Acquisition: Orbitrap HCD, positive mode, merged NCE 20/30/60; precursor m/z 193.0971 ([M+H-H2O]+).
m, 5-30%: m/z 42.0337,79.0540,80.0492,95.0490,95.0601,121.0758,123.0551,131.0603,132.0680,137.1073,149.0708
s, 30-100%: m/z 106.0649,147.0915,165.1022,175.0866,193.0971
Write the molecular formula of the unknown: C10H14N2O3. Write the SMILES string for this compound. Cn1cc(C(=O)O)c(C2CCOCC2)n1. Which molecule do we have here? 1-methyl-3-(oxan-4-yl)-1H-pyrazole-4-carboxylic acid.
